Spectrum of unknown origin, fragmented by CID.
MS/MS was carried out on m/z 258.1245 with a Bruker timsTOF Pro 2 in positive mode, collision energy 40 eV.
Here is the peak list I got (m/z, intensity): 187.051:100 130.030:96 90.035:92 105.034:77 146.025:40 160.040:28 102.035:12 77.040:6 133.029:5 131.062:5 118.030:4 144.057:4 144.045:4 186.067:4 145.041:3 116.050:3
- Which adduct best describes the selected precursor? [M+H]+
- Monoisotopic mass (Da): 257.1164
- How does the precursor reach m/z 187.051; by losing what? C4H9N
- Identify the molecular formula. C14H15N3O2
- In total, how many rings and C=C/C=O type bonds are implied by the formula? 9
- Annotation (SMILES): Cc1nnc(-c2ccccc2C(=O)NCC2CC2)o1
